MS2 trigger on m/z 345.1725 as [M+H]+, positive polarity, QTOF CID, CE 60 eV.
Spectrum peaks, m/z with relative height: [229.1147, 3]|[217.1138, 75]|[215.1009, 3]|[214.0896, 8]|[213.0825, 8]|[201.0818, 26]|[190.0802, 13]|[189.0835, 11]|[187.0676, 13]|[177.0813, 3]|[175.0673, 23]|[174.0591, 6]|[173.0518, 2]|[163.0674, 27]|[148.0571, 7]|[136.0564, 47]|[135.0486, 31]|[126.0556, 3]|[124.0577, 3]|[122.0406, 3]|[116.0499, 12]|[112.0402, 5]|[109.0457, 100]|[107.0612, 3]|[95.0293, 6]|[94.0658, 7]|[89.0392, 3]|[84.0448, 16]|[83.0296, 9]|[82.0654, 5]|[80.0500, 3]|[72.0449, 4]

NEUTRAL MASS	344.1649
PRECURSOR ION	C18H22FN4O2+
FRAGMENTS	217.1138 C13H14FN2+, 163.0674 C9H8FN2+, 109.0457 C7H6F+
FORMULA	C18H21FN4O2
RDBE	10
GROUPS	amide; alcohol; secondary amine; benzene ring; imidazole; aryl fluoride
SMILES	CC1(C)CN(C(=O)C2(O)CNC2)C1c1nccn1-c1cccc(F)c1
